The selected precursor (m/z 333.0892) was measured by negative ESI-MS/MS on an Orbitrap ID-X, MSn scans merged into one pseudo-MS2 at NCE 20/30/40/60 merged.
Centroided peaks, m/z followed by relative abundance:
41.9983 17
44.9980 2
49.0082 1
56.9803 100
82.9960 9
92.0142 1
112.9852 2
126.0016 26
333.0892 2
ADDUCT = [M-H]-
CANDIDATE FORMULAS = C14H17F3N2O2S (+0.6 ppm), C20H10N6 (-0.7 ppm), C16H21ClF2OS (-1.5 ppm), C12H19F4O4P (+2.3 ppm); 45 CHNOPSFCl formulas within 5 ppm
FORMULA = C14H17F3N2O2S
PRECURSOR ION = C14H16F3N2O2S-
FRAGMENTS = 126.0016 C5H4NOS-; 82.9960 C4H3S-; 41.9983 CNO-
RDBE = 6
GROUPS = amide, thiophene, trifluoromethyl
SMILES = NC(=O)c1ccc(C(=O)NCC2CCC(C(F)(F)F)CC2)s1
